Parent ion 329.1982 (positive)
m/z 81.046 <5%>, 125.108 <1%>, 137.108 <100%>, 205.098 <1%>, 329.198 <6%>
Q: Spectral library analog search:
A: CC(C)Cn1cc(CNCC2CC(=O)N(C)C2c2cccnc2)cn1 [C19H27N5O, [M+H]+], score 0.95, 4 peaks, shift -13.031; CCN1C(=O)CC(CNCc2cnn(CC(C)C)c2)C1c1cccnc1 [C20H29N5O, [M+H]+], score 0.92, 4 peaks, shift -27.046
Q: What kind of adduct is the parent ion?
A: [M+H]+
Q: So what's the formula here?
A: C18H24N4O2
Q: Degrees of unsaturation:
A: 9
Q: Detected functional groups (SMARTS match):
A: methoxy, benzene ring, pyrazole
Q: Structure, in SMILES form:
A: c1cc2oc(NCc3cnn(CC(C)C)c3)nc2cc1CCOC
Q: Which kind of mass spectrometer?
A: Bruker timsTOF Pro 2
Q: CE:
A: 20 eV
Q: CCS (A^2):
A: 184.0
